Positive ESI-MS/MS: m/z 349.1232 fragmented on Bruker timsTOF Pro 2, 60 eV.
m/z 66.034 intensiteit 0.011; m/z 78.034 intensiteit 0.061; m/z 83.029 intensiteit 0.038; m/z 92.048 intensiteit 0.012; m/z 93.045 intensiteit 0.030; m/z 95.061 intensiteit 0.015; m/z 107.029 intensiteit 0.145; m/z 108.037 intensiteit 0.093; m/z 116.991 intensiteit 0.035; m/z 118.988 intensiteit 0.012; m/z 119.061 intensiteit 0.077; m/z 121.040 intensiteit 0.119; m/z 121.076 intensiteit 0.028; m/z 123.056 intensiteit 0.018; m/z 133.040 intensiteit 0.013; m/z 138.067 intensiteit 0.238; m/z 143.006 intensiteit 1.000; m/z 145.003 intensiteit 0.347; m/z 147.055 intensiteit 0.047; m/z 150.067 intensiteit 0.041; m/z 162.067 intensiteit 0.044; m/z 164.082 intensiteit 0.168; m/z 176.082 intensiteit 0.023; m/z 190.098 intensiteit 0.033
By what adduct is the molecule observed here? [M+H]+. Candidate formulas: C14H19ClF2N4O2 (-1.5 ppm), C17H18ClFN4O (+1.7 ppm), C12H23F2O7P (+2.8 ppm), C15H22FO6P (+6.1 ppm); 94 CHNOPSFCl formulas within 10 ppm. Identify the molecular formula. C17H18ClFN4O. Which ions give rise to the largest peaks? 164.082 C8H10N3O+, 143.006 C7H5ClF+, 138.067 C6H8N3O+, 121.040 C6H5N2O+, 119.061 C7H7N2+, 108.037 C7H5F+, 107.029 C7H4F+, 78.034 C5H4N+. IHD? 10. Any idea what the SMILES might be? NC(=O)c1ccnc(N2CCN(Cc3ccc(F)cc3Cl)CC2)c1.
